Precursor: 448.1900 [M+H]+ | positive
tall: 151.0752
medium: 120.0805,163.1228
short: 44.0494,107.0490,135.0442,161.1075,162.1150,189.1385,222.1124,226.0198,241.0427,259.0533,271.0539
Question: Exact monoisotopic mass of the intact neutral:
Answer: 447.1828
Question: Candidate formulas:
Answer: C22H29N3O5S (-0.2 ppm), C17H27ClF5N5O (+0.7 ppm), C18H33F3NO4PS (+1.6 ppm), C17H29F4N3O4S (+2.8 ppm), C24H30ClNO5 (+3.3 ppm); 83 CHNOPSFCl formulas within 5 ppm
Question: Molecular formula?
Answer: C22H29N3O5S
Question: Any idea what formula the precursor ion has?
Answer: C22H30N3O5S+
Question: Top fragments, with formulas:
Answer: 222.1124 C12H16NO3+; 163.1228 C10H15N2+; 162.1150 C10H14N2+; 151.0752 C9H11O2+; 120.0805 C8H10N+; 44.0494 C2H6N+
Question: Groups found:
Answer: amide, methoxy, aniline nitrogen, sulfonamide, benzene ring, piperazine
Question: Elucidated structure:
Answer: COc1ccc(CC(=O)NCCS(=O)(=O)N2CCN(c3ccccc3)CC2)cc1OC
Question: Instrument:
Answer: Orbitrap ID-X
Question: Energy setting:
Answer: NCE 60%
